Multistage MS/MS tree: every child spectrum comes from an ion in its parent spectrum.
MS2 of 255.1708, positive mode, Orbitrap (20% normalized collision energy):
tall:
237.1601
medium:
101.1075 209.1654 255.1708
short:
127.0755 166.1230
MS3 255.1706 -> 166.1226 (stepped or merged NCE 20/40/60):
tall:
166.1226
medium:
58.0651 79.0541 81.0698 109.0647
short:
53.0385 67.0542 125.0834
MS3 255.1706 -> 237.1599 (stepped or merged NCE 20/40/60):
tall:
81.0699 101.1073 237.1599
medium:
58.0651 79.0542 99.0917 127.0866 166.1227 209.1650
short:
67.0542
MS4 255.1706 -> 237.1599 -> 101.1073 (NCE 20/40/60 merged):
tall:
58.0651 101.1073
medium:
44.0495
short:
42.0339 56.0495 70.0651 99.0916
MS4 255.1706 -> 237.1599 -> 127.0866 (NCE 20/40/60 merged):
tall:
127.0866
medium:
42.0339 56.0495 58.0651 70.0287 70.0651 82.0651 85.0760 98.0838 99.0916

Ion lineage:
C13H23N2O3+ -(C3H7NO2)-> C10H16NO+
C13H23N2O3+ -(H2O)-> C13H21N2O2+ -(C8H8O2)-> C5H13N2+
C13H23N2O3+ -(H2O)-> C13H21N2O2+ -(C7H10O)-> C6H11N2O+
1. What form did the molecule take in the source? [M+H]+
2. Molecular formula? C13H22N2O3
3. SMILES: CN1CCN(C(=O)CC2(C(=O)O)CCCC2)CC1
